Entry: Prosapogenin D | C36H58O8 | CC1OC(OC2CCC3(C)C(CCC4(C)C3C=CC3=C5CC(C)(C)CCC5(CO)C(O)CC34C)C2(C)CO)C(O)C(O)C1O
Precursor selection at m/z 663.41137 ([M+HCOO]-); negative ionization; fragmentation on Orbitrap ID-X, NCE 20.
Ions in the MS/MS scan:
MZ=617.40552, h=1.000
MZ=663.41150, h=0.936
MZ=44.99755, h=0.710
MZ=354.10474, h=0.086
